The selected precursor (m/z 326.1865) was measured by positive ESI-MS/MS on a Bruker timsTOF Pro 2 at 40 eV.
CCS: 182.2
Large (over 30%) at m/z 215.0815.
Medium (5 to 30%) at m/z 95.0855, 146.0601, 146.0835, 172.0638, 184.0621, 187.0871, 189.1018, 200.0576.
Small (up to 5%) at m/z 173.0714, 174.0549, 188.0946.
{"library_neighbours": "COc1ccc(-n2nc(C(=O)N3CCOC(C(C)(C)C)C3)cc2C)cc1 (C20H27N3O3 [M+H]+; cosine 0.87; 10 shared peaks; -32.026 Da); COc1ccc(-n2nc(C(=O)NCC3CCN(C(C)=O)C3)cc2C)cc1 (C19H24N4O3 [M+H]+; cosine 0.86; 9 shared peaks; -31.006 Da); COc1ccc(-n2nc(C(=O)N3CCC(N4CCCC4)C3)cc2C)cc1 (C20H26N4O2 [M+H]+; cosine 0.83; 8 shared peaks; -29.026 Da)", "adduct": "[M+H-H2O]+", "neutral_mass": "343.1896", "formula": "C19H25N3O3", "rdbe": "9", "smiles": "COc1ccc(-n2nc(C(=O)NCC3(O)CCCC3C)cc2C)cc1"}
